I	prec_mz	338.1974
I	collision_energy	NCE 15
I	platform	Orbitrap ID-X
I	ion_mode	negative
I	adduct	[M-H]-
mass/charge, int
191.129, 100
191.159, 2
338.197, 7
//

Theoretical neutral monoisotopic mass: 339.2059. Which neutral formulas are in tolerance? C14H25F4N5 (+0.2 ppm), C11H29N7O3S (-1.7 ppm), C12H30N5O4P (+3.3 ppm), C19H25N5O (-3.6 ppm), C11H27ClFN9 (-4.5 ppm); 12 CHNOPSFCl formulas within 5 ppm. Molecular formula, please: C19H25N5O. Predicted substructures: urea; benzene ring; piperidine; pyrimidine. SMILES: Cc1cc(NC2CCN(C(=O)Nc3ccc(C)c(C)c3)CC2)ncn1.
